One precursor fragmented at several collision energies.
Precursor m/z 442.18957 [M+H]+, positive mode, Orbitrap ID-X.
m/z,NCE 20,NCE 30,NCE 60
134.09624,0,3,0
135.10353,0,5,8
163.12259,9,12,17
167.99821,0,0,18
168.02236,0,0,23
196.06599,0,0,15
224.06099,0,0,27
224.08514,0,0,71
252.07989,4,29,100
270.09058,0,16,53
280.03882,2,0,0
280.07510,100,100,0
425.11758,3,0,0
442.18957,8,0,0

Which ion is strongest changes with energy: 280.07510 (C12H14N3O3S+) at the low end, 252.07989 (C11H14N3O2S+) at the high end.
Key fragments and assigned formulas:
280.07510 C12H14N3O3S+; 252.07989 C11H14N3O2S+; 168.02236 C6H6N3OS+; 163.12259 C10H15N2+
Molecular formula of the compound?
C22H27N5O3S
Structure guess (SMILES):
CC(C)CN1C(=O)CSc2cnn(CC(=O)N3CCN(c4ccccc4)CC3)c(=O)c21
